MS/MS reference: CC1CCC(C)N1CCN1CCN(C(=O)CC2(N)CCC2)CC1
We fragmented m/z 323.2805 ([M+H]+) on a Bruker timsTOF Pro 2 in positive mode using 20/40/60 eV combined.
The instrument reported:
| m/z | intensità |
| :-: | :-: |
| 70.066 | 67 |
| 112.076 | 59 |
| 113.108 | 257 |
| 126.128 | 596 |
| 155.118 | 184 |
| 181.134 | 53 |
| 224.176 | 493 |
| 323.282 | 1000 |
